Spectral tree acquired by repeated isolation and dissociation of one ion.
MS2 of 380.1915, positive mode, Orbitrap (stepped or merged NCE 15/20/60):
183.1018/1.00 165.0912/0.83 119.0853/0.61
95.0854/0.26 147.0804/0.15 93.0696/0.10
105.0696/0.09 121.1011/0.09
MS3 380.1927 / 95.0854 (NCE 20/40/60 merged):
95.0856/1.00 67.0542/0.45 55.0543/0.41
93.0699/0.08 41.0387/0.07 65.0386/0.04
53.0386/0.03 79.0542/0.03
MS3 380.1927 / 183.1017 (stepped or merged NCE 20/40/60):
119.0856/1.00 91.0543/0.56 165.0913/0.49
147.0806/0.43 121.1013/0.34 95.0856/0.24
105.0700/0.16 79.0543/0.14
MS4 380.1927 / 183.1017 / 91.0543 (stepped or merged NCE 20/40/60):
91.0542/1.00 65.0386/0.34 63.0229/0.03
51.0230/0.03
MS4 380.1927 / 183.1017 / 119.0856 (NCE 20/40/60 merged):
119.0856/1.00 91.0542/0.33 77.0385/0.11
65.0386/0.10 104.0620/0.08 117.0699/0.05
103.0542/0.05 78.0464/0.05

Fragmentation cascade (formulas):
C16H30NO9+, minus C9H19NO9 gives C7H11+
C16H30NO9+, minus C6H15NO6 gives C10H15O3+, minus C3H8O3 gives C7H7+
C16H30NO9+, minus C6H15NO6 gives C10H15O3+, minus CH4O3 gives C9H11+
ADDUCT	[M+NH4]+
FORMULA	C16H26O9
SMILES	OCC(C(=O)O)C1CCC(C)=C1COC1OC(CO)C(O)C(O)C1O
